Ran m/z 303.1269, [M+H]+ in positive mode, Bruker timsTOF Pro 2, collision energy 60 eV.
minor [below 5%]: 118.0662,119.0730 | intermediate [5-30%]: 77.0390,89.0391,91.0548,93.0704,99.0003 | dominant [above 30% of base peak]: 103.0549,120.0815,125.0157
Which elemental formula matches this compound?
C17H19ClN2O
Structure, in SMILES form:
CN(Cc1cccc(Cl)c1)C(=O)C(N)Cc1ccccc1
